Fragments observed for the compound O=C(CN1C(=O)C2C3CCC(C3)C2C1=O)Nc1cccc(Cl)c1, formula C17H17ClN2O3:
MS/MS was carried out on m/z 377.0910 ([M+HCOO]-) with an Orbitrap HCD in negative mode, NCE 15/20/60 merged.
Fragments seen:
# intense [>30%]
164.0706 [C9H10NO2-], 331.0853
# moderate [5-30%]
126.0108 [C6H5ClN-], 178.0862 [C10H12NO2-]
# faint [<5%]
148.0757 [C9H10NO-], 151.9900 [C7H3ClNO-], 204.0655 [C11H10NO3-]
